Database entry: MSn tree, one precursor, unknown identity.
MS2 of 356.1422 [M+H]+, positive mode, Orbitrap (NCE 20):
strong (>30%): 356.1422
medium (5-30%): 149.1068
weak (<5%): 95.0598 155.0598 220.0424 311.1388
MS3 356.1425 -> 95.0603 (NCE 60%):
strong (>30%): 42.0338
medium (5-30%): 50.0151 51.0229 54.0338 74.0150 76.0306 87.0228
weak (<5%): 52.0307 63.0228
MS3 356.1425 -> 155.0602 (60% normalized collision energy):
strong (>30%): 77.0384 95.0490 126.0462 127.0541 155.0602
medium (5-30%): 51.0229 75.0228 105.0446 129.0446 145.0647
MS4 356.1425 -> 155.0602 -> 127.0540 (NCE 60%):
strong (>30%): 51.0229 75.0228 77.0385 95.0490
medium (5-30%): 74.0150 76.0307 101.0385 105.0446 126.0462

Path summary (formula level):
C19H22N3O2S+ -(C14H15NO2S)-> C5H7N2+
Q: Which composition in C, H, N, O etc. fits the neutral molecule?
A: C19H21N3O2S
Q: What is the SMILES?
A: c12ccccc1c(S(=O)(=O)N1CCCC(c3cnn(C)c3)C1)ccc2
